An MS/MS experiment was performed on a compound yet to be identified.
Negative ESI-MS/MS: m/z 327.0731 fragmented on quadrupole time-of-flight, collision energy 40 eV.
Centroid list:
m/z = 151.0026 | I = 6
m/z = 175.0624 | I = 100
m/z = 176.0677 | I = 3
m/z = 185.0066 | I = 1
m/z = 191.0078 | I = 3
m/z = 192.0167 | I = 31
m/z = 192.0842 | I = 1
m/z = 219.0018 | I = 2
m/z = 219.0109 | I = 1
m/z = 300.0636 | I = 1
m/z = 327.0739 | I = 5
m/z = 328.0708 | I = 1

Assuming [M-H]-, what neutral mass results? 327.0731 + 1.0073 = 328.0804 Da.
Mass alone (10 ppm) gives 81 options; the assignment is C16H13FN4OS, error +2.9 ppm, RDBE 12.
The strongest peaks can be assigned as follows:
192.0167 C9H5FN2S-, loss of C7H7N2O
191.0078 C9H4FN2S-, loss of C7H8N2O
Substructure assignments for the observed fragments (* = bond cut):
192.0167 *Nc1nc(-c2cccc(F)c2)cs1
191.0078 *Nc1nc(-c2cccc(F)c2)cs1
Match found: C16H13FN4OS / c1ccc(-c2csc(NC(=O)c3cc(C)nc(C)n3)n2)cc1F
